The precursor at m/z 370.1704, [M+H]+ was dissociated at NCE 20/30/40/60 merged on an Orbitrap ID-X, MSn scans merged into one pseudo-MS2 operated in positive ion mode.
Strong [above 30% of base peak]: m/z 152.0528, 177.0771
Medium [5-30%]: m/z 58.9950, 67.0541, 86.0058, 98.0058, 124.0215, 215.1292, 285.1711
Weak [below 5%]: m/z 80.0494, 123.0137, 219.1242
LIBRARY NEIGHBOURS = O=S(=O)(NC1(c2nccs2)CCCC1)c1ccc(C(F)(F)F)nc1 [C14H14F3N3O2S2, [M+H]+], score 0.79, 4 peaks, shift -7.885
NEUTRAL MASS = 369.1623
FORMULA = C19H23N5OS
FRAGMENTS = 285.1711 C16H21N4O+; 215.1292 C12H15N4+; 177.0771 C8H9N4O+; 152.0528 C8H10NS+; 124.0215 C6H6NS+; 98.0058 C4H4NS+; 86.0058 C3H4NS+; 67.0541 C5H7+
SMILES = N(C(=O)c1cc(C)nc2c1cnn2C(C)C)C1(c2nccs2)CCCC1
